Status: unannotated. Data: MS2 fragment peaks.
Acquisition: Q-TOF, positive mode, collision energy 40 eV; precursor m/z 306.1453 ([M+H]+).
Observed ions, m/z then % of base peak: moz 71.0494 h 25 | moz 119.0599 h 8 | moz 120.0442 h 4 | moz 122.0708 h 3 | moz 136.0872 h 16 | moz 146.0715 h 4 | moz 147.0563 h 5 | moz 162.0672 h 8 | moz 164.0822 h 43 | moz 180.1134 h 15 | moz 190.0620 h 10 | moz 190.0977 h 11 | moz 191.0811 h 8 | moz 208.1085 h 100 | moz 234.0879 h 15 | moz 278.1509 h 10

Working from [M+H]+: M = 306.1453 - 1.0073 = 305.1380 Da.
My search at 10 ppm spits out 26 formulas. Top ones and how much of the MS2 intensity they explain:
C15H19N3O4 +1.5 ppm, 100%
C13H24NO5P -3.9 ppm, 93%
C13H16FN7O -6.6 ppm, 100%
C14H22F2NO2P +7.9 ppm, 96%
Rather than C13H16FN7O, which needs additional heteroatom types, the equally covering C15H19N3O4 is selected (+1.5 ppm, RDBE 8).
Consistent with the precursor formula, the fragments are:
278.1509 C14H20N3O3+, loss of carbon monoxide (CO)
234.0879 C11H12N3O3+, loss of C4H8O
208.1085 C10H14N3O2+, loss of C5H6O2
190.0977 C10H12N3O+, loss of C5H8O3
190.0620 C9H8N3O2+, loss of C6H12O2
180.1134 C9H14N3O+, loss of C6H6O3
164.0822 C8H10N3O+, loss of C7H10O3
136.0872 C7H10N3+, loss of C8H10O4
71.0494 C4H7O+, loss of C11H13N3O3
Record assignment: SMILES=Cc1occc1-c1cc(NC(=O)C2CCCO2)n(CCO)n1; formula=C15H19N3O4
